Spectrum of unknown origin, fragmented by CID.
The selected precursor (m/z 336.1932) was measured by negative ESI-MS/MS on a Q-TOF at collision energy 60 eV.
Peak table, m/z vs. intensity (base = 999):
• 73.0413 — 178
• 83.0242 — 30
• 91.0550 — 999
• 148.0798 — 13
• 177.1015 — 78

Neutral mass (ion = [M+HCOO]-): 336.1932 - 44.9982 = 291.1950 Da.
10 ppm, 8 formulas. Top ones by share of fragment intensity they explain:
C16H25N3O2 +1.1 ppm, 99%
C9H25N9S -1.3 ppm, 94%
C9H22FN9O +6.4 ppm, 100%
Tie-break: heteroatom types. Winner C16H25N3O2 (+1.1 ppm, RDBE 6); runner-up C9H22FN9O needs more element kinds.
Peak-by-peak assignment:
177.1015 C10H13N2O-, loss of C7H13NO3
91.0550 C7H7-, loss of C10H19N3O4
83.0242 C3H3N2O-, loss of C14H23NO3
73.0413 C2H5N2O-, loss of C15H21NO3
Fragment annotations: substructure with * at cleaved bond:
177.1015 *NCC(=O)NCCc1ccccc1
91.0550 *Cc1ccccc1
With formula C16H25N3O2, the structure that explains the spectrum is CC(C)C(C)NC(=O)NCC(=O)NCCc1ccccc1.
Any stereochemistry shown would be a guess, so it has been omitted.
